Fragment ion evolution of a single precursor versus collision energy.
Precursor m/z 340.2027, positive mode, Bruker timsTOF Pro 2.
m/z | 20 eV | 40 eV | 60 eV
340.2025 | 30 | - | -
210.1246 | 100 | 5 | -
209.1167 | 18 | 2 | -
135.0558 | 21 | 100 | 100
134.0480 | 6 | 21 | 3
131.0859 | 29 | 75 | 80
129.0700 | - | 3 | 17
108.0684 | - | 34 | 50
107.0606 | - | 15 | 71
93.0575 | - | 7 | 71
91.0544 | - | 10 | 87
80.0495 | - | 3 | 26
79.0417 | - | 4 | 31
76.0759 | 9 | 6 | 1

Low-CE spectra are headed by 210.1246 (C10H16N3O2+); high-CE spectra are headed by 135.0558 (C7H7N2O+).
Question: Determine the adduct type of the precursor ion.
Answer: [M+H]+
Question: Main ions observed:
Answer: 210.1246 C10H16N3O2+; 209.1167 C10H15N3O2+; 135.0558 C7H7N2O+; 134.0480 C7H6N2O+; 131.0859 C10H11+; 129.0700 C10H9+; 108.0684 C6H8N2+; 107.0606 C6H7N2+
Question: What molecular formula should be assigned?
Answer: C20H25N3O2
Question: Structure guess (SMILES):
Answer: O=C(NCc1ccncc1)N(CCCO)C1CCCc2ccccc21
